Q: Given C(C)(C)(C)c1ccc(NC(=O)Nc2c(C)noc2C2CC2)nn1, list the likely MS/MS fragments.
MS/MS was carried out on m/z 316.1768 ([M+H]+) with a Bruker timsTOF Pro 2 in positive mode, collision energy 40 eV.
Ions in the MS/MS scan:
#Ion m/z|I(rel)|annotation
122.0722|0.02|C6H8N3+
136.0882|0.02|C7H10N3+
137.0957|0.20|
152.1192|0.51|C8H14N3+
163.0751|0.11|
178.0986|1.00|C9H12N3O+
CCS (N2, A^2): 183.9
